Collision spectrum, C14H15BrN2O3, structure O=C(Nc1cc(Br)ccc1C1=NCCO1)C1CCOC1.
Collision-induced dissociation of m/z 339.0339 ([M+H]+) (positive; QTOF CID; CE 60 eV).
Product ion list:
[240.9976 | 8% / 197.9551 | 9% / 196.9712 | 100% / 169.9606 | 13% / 142.9493 | 5% / 118.0530 | 54% / 91.0420 | 3% / 90.0342 | 5%]
